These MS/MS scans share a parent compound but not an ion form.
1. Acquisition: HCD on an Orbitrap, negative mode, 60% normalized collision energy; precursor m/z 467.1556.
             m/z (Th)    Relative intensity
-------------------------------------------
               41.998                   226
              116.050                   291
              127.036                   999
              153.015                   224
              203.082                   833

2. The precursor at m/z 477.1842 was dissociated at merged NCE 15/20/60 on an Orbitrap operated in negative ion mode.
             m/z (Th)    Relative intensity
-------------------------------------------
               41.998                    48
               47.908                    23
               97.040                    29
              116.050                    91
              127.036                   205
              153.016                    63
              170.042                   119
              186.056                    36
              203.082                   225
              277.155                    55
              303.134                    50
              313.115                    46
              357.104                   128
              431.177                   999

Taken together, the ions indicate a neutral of 432.1862 from 467.1556 as [M+Cl]-; 432.1860 from 477.1842 as [M+HCOO]-.
Predicted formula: C23H26F2N2O4. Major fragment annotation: from the [M+Cl]- precursor, 203.082 C11H11N2O2-, 153.015 C8H3F2O-, 127.036 C7H5F2-, 116.050 C8H6N-, 41.998 CNO-. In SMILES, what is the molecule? CC(NC(=O)Cc1cc(F)cc(F)c1)C(=O)NC(C(=O)OC(C)(C)C)c1ccccc1. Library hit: dapt.
